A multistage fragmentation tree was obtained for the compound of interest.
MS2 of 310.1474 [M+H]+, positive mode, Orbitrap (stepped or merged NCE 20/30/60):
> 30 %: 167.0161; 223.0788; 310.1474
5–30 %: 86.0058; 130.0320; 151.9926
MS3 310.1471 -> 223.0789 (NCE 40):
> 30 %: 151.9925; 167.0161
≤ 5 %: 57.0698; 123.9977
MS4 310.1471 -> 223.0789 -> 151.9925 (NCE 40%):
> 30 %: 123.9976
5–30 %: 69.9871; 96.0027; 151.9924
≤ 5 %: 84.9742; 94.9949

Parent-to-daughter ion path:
C16H24NO3S+ -(C4H9NO)-> C12H15O2S+
1. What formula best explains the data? C16H23NO3S
2. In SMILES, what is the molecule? CCCCOc1ccc(C(=S)N2CCOCC2)cc1OC
